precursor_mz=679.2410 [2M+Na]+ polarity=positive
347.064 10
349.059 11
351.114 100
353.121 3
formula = C15H21FN2O3S
instrument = Bruker timsTOF Pro 2
collision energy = 40 eV
ccs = 248.6
